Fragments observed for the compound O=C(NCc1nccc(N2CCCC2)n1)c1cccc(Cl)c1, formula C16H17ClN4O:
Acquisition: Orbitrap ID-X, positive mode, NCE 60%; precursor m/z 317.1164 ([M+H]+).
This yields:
mz <- c(70.065, 93.044, 107.060, 108.080, 122.084, 129.010, 138.994, 139.006, 162.102, 178.121, 299.106)
intensity <- c(100, 14, 2, 8, 2, 10, 66, 10, 15, 2, 6)
assignment <- c("C4H8N+", "C5H5N2+", NA, "C7H10N+", NA, NA, "C7H4ClO+", NA, "C9H12N3+", "C9H14N4+", "C16H16ClN4+")
